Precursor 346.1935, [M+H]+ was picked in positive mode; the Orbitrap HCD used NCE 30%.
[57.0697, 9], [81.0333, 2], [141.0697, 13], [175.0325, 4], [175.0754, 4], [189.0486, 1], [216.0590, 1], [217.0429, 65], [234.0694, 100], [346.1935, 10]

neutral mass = 345.1875
formula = C19H27N3OS
smiles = CC(C)(C)CC(C)(C)NC(=O)CSc1ncc(-c2ccccc2)[nH]1
